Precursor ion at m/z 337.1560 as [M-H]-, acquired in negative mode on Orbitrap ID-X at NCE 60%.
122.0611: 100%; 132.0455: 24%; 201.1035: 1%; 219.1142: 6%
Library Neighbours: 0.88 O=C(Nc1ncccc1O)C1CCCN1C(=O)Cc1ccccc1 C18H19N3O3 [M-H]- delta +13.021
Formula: C20H22N2O3
Smiles: Cc1ccc(NC(=O)C2CCCN2C(=O)Cc2ccccc2)c(O)c1
